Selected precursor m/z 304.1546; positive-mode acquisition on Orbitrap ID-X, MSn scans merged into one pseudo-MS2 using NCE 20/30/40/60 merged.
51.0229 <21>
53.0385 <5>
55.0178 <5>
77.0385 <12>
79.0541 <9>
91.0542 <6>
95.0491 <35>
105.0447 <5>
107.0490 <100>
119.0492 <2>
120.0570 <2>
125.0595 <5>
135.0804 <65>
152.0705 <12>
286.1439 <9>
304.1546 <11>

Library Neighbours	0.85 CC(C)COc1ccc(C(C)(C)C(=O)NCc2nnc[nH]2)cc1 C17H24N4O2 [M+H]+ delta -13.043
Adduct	[M+H]+
Formula	C17H21NO4
Class	Benzene and substituted derivatives / Phenethylamines
Smiles	C(C)(Cc1ccc(O)cc1)NCC(O)c1cc(O)cc(O)c1
Name	fenoterol
